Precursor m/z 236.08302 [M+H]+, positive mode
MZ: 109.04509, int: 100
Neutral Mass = 235.0757
Candidate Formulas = C11H10FN3O2 (+0.2 ppm), C13H14ClNO (-2.8 ppm), C6H11ClFN7 (+3.8 ppm), C8H11F2N3O3 (-4.7 ppm); 7 CHNOPSFCl formulas within 5 ppm
Formula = C11H10FN3O2
Fragments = 109.04509 C7H6F+
Smiles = Cc1c(C(=O)O)nnn1Cc1ccc(F)cc1
Instrument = Orbitrap ID-X
Collision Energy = NCE 30
